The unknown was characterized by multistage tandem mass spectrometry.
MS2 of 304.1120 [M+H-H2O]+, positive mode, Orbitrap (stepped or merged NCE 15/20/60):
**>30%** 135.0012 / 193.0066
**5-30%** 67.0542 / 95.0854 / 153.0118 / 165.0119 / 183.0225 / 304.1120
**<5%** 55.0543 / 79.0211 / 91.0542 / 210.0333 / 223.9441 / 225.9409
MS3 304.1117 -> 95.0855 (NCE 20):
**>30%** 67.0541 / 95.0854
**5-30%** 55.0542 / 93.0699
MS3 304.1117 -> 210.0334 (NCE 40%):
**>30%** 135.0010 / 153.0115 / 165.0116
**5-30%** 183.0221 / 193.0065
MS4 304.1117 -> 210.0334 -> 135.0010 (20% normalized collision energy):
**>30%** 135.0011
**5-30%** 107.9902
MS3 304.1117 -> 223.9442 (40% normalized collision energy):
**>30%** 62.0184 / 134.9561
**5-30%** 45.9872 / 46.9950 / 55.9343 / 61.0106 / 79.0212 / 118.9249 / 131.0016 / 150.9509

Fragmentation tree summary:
C15H18N3O2S+ -(C8H7N3O2S)-> C7H11+
C15H18N3O2S+ -(C7H10)-> C8H8N3O2S+ -(C2H5NO2)-> C6H3N2S+
Formula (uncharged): C15H19N3O3S. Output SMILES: O=C(Cn1cnc2sccc2c1=O)NCC1(O)CCCCC1.
